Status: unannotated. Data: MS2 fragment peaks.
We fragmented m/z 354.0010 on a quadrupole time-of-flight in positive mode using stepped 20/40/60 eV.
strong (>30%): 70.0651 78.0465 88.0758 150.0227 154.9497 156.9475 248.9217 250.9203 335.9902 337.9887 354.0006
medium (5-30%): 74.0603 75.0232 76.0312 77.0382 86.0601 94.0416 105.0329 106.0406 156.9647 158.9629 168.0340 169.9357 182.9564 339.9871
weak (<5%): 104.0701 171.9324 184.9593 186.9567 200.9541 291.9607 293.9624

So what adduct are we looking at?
[M+H]+
Formula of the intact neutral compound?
C11H16BrNO5S
What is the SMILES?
COc1ccc(Br)cc1S(=O)(=O)N(CCO)CCO
